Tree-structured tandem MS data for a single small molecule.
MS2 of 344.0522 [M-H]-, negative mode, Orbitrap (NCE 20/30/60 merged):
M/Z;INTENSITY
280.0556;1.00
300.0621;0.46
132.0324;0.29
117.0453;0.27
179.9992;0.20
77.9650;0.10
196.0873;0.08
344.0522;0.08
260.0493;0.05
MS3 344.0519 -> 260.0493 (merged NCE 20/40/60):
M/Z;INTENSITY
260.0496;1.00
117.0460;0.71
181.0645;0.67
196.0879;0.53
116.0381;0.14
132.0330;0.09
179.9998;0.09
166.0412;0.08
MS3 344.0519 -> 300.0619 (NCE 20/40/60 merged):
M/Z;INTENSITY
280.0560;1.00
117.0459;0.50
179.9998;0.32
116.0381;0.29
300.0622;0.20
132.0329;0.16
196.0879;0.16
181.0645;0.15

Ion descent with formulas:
C13H12F2N3O4S- -(CO2)-> C12H12F2N3O2S-
1. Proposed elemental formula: C13H13F2N3O4S
2. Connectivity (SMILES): O=C(O)C1CN(S(=O)(=O)c2c[nH]c3ncccc23)CCC1(F)F
